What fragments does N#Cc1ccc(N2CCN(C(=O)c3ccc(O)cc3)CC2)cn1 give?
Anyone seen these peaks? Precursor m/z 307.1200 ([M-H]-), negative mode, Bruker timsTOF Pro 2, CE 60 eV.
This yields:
strong (>30%): 92.0269 118.0414 93.0347 103.0302 132.0569
medium (5-30%): 121.0301 116.0262 117.0457
Ion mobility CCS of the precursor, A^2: 181.0
